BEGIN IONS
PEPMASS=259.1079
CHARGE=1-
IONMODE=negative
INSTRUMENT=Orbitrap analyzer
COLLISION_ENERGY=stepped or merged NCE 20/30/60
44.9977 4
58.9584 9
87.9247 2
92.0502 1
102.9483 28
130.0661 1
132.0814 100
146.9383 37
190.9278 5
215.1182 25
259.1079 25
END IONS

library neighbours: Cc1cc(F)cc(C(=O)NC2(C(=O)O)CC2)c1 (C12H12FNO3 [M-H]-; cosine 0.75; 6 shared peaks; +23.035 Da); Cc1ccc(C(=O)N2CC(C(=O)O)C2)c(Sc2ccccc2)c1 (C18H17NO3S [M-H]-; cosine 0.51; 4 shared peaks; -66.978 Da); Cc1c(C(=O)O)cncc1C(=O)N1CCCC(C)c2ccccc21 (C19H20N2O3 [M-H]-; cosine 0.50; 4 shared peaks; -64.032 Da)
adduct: [M-H]-
formula: C14H16N2O3
precursor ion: C14H15N2O3-
fragments: 215.1182 C13H15N2O-; 132.0814 C9H10N-; 44.9977 CHO2-
smiles: O=C(O)C1CCC(=O)N(C2CC2)C1c1ccncc1
